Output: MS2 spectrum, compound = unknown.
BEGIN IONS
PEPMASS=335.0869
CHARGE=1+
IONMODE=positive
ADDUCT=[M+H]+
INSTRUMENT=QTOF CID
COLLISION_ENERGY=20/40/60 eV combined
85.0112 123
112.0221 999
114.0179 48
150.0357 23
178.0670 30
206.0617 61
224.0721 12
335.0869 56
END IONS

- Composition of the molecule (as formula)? C16H15FN2O3S
- Inferred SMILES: Cc1ncsc1COC(=O)c1cc(N2CCCC2=O)ccc1F
